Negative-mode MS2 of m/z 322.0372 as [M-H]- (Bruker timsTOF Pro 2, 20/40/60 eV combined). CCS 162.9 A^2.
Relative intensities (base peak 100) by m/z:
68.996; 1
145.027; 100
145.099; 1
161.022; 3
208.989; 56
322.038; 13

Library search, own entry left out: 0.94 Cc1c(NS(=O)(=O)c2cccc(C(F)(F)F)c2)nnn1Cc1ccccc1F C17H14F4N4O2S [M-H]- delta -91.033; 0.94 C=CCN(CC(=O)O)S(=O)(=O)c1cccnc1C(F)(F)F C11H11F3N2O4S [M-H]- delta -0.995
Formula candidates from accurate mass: C12H12F3NO4S (+1.7 ppm), C9H11ClFN5O5 (+3.7 ppm), C12H18ClNO3S2 (+8.7 ppm); 84 CHNOPSFCl formulas within 10 ppm
What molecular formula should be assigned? C12H12F3NO4S
Putative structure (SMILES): O=C(O)C1CCCN1S(=O)(=O)c1ccccc1C(F)(F)F
